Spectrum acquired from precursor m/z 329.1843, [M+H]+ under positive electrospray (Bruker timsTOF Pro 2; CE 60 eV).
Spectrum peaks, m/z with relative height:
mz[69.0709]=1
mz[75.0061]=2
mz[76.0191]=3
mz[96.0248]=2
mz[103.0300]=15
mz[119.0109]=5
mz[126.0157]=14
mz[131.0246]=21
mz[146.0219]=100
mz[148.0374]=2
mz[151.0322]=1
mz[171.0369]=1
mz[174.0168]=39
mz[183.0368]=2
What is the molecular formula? C17H23F3N2O
Give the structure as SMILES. CCC1(CC)CCCN(C(=O)c2cnccc2C(F)(F)F)CC1
